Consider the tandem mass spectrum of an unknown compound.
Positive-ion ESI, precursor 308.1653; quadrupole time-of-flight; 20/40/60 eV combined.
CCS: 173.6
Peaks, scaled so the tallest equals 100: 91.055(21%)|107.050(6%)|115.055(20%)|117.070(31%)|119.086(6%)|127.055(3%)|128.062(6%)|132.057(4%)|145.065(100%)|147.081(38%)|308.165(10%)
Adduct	[M+H]+
Fragments	147.081 C10H11O+, 145.065 C10H9O+, 117.070 C9H9+
Formula	C20H21NO2
Rdbe	11
Groups	amide; benzene ring
Smiles	c1cc2c(cc1CCNC(=O)c1cccc3c1CCC3)CCO2
Name	N-[2-(2,3-dihydro-1-benzofuran-5-yl)ethyl]-2,3-dihydro-1H-indene-4-carboxamide
